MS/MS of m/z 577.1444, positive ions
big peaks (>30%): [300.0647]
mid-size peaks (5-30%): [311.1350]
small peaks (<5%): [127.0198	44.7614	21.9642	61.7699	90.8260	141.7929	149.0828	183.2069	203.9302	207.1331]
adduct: [2M+Na]+
formula: C14H15NO3S
smiles: COC1CN(C(=O)c2csc3ccccc23)CC1O
instrument: Bruker timsTOF Pro 2
collision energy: 40 eV
ccs: 285.2
